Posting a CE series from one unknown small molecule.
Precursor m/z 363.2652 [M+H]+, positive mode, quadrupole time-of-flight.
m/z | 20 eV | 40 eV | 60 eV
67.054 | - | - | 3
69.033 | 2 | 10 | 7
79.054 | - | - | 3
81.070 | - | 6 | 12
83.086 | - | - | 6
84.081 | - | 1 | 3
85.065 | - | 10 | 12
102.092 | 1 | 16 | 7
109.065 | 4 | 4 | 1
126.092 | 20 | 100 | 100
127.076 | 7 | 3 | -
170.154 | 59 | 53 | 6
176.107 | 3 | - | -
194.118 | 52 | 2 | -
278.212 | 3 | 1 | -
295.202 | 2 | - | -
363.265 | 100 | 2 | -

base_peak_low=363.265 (C21H35N2O3+); base_peak_high=126.092 (C7H12NO+)
FORMULA: C21H34N2O3
SMILES: O=C(NC1CCC(C(=O)N(CC2CCCO2)C2CCCC2)CC1)C1CC1
